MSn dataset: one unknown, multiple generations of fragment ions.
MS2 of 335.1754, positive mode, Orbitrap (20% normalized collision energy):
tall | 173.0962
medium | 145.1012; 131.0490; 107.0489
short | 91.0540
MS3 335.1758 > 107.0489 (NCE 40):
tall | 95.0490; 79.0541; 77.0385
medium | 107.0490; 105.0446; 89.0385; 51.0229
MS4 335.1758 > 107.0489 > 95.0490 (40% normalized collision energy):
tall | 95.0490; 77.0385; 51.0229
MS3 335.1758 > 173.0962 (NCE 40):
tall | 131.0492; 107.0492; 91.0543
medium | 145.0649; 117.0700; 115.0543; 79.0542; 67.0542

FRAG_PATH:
C21H23N2O2+ -(C14H16N2O)-> C7H7O+ -(C)-> C6H7O+
C21H23N2O2+ -(C9H10N2O)-> C12H13O+
{"adduct": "[M+H]+", "formula": "C21H22N2O2", "smiles": "N#Cc1ccc(OCCNC2CC3(CCC3)Oc3ccccc32)cc1"}
